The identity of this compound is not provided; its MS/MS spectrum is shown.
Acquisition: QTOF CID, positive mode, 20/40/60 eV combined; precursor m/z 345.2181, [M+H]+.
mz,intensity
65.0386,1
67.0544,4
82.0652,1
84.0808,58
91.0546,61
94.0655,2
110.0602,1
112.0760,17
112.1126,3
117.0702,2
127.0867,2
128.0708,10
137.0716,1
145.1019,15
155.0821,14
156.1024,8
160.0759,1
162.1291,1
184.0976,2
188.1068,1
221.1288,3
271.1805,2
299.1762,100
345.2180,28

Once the [M+H]+ adduct is accounted for, M = 345.2181 - 1.0073 = 344.2108 Da.
26 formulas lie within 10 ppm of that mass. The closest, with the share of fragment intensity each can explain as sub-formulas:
C13H28N8OS +0.4 ppm, 95%
C17H29FN2O4 -0.9 ppm, 92%
C20H28N2O3 +2.4 ppm, 100%
C14H29N6O2P +5.4 ppm, 99%
C13H25FN8O2 +6.9 ppm, 98%
Parsimony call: C20H28N2O3 (+2.4 ppm, RDBE 8) beats C14H29N6O2P, which covers the fragments equally but needs more heteroatom kinds.
Fragments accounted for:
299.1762 C18H23N2O2+, loss of ethanol (C2H6O)
156.1024 C8H14NO2+, loss of C12H15NO
155.0821 C7H11N2O2+, loss of C13H18O
145.1019 C11H13+, loss of C9H16N2O3
128.0708 C6H10NO2+, loss of C14H19NO
112.0760 C6H10NO+, loss of C14H19NO2
91.0546 C7H7+, loss of C13H22N2O3
84.0808 C5H10N+, loss of C15H19NO3; tetrahydropyridinium (piperidine type)
67.0544 C5H7+, loss of C15H22N2O3
Fragment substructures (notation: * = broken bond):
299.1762 *C(=O)N1CCCC(C(=O)NCC2(c3ccccc3)CCC2)C1
156.1024 *C1CCCN(C(=O)OCC)C1
155.0821 *NC(=O)C1CCCN(C(*)=O)C1
145.1019 *CC1(c2ccccc2)CCC1
With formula C20H28N2O3, the structure that explains the spectrum is CCOC(=O)N1CCCC(C(=O)NCC2(c3ccccc3)CCC2)C1.
